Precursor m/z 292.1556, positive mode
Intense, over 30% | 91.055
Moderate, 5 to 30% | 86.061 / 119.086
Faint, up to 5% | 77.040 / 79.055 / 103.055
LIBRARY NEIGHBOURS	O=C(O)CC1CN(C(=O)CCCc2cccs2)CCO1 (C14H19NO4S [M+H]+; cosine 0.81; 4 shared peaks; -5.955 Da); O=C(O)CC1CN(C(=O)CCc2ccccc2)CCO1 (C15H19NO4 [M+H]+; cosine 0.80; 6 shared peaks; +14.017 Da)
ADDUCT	[M+H]+
FORMULA	C16H21NO4
SMILES	CC(C)(CC(=O)N1CCOCC1C(=O)O)c1ccccc1
INSTRUMENT	Bruker timsTOF Pro 2
COLLISION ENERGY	60 eV
CCS	166.1
